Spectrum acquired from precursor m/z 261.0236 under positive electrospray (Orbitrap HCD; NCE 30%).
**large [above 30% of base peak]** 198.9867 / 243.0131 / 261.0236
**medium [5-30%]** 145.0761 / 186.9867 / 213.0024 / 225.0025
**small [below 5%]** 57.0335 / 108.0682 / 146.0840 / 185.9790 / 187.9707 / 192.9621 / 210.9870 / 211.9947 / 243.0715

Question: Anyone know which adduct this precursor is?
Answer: [M+H]+
Question: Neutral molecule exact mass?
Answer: 260.0160
Question: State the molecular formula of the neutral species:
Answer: C9H13BrN2O2
Question: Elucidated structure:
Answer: Cc1nc(NC(CO)CO)ccc1Br
